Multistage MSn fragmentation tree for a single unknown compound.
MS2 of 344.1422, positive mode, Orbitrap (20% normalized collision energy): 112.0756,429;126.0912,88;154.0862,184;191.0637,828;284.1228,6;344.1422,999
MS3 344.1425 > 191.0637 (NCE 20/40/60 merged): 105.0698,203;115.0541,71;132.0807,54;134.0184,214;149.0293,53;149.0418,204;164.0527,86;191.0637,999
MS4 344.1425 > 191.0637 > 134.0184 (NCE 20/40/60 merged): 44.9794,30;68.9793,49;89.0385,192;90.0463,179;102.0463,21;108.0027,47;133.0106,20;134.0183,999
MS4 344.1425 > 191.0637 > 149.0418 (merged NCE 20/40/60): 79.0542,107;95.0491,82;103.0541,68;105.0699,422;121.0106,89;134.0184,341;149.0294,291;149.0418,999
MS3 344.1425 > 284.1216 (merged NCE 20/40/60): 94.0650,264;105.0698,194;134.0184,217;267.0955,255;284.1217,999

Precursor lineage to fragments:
C18H22N3O2S+ -(C8H11NO2)-> C10H11N2S+ -(CH2N2)-> C9H9S+
C18H22N3O2S+ -(C2H4O2)-> C16H18N3S+
Question: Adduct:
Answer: [M+H]+
Question: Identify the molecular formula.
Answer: C18H21N3O2S
Question: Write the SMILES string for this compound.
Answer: CC(=O)N1CCC(C(=O)Nc2nc(-c3ccccc3C)cs2)CC1
